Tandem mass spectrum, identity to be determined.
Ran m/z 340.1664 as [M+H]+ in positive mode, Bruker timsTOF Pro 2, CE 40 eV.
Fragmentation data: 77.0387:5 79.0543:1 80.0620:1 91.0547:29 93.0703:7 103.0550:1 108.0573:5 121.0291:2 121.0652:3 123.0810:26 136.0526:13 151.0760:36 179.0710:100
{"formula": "C19H21N3O3", "name": "N-(2-cyanoethyl)-3,5-dimethoxy-4-methyl-N-[(pyridin-2-yl)methyl]benzamide", "smiles": "COc1cc(C(=O)N(CCC#N)Cc2ccccn2)cc(OC)c1C"}
